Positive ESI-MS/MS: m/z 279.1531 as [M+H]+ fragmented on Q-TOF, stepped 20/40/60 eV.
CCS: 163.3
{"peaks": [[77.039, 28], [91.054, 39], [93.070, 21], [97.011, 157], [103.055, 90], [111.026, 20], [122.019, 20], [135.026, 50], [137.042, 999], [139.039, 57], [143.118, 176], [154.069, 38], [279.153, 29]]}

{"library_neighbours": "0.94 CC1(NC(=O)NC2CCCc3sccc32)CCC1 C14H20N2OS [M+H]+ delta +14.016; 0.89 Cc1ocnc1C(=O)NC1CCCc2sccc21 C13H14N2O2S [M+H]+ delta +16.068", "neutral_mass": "278.1453", "formula": "C15H22N2OS", "groups": "urea; thiophene", "smiles": "CCC1(NC(=O)NC2CCCc3sccc32)CCC1"}
